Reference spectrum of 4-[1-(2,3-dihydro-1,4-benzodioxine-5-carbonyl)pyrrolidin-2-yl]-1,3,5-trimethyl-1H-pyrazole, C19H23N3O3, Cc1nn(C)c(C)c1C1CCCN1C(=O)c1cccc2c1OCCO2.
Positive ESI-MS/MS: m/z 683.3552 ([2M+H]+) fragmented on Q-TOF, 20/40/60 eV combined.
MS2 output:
148.0758	4	C9H10NO+
163.0395	71	C9H7O3+
232.0978	15	C13H14NO3+
342.1817	100	C19H24N3O3+
CCS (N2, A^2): 250.7
